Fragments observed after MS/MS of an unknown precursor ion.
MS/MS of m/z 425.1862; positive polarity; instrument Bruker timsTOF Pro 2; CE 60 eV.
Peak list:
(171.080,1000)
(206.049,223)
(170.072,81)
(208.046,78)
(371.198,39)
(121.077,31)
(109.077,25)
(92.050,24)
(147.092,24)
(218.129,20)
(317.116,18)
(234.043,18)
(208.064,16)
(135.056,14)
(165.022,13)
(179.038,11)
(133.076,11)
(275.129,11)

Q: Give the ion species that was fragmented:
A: [M+H]+
Q: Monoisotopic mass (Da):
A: 424.1778
Q: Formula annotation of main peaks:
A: 371.198 C22H23N6+, 206.049 C10H9ClN3+, 170.072 C10H8N3+, 121.077 C7H9N2+
Q: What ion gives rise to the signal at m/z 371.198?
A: C22H23N6+
Q: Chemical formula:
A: C22H25ClN6O
Q: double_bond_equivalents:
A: 13
Q: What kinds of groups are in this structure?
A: amide, aniline nitrogen, pyridine, pyrrolidine, pyrazole, aryl chloride
Q: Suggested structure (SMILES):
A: Cc1cccc(NCC2CCCN2C(=O)c2nc(-n3nc(C)cc3C)ccc2Cl)n1
